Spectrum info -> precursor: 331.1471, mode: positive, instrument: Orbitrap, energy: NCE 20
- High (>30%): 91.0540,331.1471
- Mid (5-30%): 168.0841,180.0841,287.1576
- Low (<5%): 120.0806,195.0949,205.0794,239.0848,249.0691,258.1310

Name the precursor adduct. [M+H]+. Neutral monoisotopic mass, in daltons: 330.1402. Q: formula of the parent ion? C18H23N2O2S+. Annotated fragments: 287.1576 C17H23N2S+, 249.0691 C12H13N2O2S+, 180.0841 C10H14NS+, 168.0841 C9H14NS+, 91.0540 C7H7+. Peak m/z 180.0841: C10H14NS+. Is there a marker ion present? 91.0540 = benzyl/tropylium. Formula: C18H22N2O2S. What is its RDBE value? 9. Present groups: carbamate, benzene ring, thiazole. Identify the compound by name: benzyl ((4-cyclohexylthiazol-2-yl)methyl)carbamate. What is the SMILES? O=C(NCc1nc(C2CCCCC2)cs1)OCc1ccccc1.
